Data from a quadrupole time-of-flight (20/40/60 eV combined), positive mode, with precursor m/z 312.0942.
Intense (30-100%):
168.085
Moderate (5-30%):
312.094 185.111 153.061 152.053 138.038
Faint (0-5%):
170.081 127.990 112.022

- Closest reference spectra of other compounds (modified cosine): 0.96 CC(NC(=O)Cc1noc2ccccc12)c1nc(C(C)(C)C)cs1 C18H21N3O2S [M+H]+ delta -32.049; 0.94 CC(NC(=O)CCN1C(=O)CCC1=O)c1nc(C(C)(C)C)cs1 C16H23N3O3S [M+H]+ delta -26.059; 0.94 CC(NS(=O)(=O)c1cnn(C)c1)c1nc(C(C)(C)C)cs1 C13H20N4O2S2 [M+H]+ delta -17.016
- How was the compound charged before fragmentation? [M+H]+
- Possible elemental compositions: C10H19FN3O3PS (+0.1 ppm), C14H18ClN3OS (+3.3 ppm), C9H18ClF4N3S (+7.4 ppm); 55 CHNOPSFCl formulas within 10 ppm
- Which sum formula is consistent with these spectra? C14H18ClN3OS
- State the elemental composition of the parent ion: C14H19ClN3OS+
- Top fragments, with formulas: 185.111 C9H17N2S+, 168.085 C9H14NS+, 153.061 C8H11NS+, 152.053 C8H10NS+, 138.038 C7H8NS+
- Top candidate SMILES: CC(NC(=O)c1cc(Cl)c[nH]1)c1nc(C(C)(C)C)cs1
